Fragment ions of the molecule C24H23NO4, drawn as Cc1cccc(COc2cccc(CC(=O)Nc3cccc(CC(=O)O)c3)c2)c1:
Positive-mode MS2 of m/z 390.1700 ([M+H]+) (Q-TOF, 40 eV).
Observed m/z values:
77.0393:6[C6H5+] 79.0552:4[C6H7+] 103.0550:3[C8H7+] 105.0709:100[C8H9+] 152.0719:3[C8H10NO2+] 195.1054:3[C14H13N+] 210.1289:11[C15H16N+] 316.1703:3[C22H22NO+]
